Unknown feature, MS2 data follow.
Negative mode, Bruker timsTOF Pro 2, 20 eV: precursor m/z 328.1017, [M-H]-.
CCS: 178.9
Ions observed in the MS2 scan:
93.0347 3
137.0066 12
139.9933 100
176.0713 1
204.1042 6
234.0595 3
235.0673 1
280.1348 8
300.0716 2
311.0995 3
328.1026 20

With [M-H]- as the ion type, we get M = 328.1017 + 1.0073 = 329.1090.
The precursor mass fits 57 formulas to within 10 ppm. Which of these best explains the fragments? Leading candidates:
C11H19N7OS2 -0.8 ppm, 100%
C18H19NO3S +1.3 ppm, 100%
C15H20FNO4S -2.2 ppm, 100%
C8H17F2N7O3S +2.5 ppm, 100%
The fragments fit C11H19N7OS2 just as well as C18H19NO3S, but the true formula is C18H19NO3S (+1.3 ppm, RDBE 10).
Fragment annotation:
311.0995 C18H17NO2S-, loss of HO
234.0595 C12H12NO2S-, loss of C6H6O
139.9933 C6H4O2S-, loss of C12H14NO
137.0066 C7H5OS-, loss of C11H13NO2
93.0347 C6H5O-, loss of C12H13NO2S
Conclusion: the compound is O=C(CS(=O)c1ccc(O)cc1)NC1(c2ccccc2)CCC1, formula C18H19NO3S.
